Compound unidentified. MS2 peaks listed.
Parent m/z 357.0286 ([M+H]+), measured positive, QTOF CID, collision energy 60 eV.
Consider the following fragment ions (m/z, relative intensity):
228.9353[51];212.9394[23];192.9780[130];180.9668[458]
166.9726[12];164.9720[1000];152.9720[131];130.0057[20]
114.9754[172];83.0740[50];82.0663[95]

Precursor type [M+H]+; M(neutral) = 357.0286 - 1.0073 = 356.0213 Da.
formula_candidates=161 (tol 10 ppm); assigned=C12H12ClF3N2O3S; error=+1.1 ppm; rdbe=6
So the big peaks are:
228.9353 C6HClF3O2S+, loss of C6H12N2O
164.9720 C6HClF3+, loss of C6H12N2O3S
83.0740 C5H9N+, loss of C7H4ClF3NO3S
82.0663 C5H8N+, loss of C7H5ClF3NO3S
Parts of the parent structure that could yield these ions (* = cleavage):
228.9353 *S(=O)(=O)c1c(F)cc(F)c(Cl)c1F
164.9720 *c1c(F)cc(F)c(Cl)c1F
83.0740 *C1CCN(*)CC1
82.0663 *C1CCN(*)CC1
It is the C12H12ClF3N2O3S compound drawn as Fc1c(Cl)c(F)cc(F)c1S(=O)(=O)N1CCC(C(N)=O)CC1.
